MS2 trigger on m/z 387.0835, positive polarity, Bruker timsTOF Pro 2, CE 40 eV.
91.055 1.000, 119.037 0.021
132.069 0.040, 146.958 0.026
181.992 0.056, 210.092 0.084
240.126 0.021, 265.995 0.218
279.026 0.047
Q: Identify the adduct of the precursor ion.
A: [M+H]+
Q: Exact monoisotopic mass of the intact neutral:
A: 386.0759
Q: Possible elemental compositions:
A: C19H18N2O3S2 (+0.9 ppm), C11H14N8O6S (+1.4 ppm), C18H15ClN4O4 (-5.1 ppm), C16H19ClF4O2S (+8.2 ppm), C10H21ClF2N2O7S (+9.4 ppm); 196 CHNOPSFCl formulas within 10 ppm
Q: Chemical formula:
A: C19H18N2O3S2
Q: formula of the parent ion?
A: C19H19N2O3S2+
Q: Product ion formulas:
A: 279.026 C12H11N2O2S2+; 265.995 C11H8NO3S2+; 210.092 C14H12NO+; 181.992 C7H4NO3S+; 91.055 C7H7+
Q: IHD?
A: 12
Q: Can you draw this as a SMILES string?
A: CN(Cc1ccccc1)C(=O)c1ccc(NS(=O)(=O)c2cccs2)cc1
Q: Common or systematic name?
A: N-benzyl-N-methyl-4-(thiophene-2-sulfonamido)benzamide
